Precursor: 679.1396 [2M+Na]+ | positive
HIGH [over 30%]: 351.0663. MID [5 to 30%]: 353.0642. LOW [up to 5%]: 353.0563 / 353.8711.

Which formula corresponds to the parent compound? C13H17ClN4O2S. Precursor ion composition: C26H34Cl2N8NaO4S2+. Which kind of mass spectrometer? Bruker timsTOF Pro 2. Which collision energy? 40 eV. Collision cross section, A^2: 250.0.
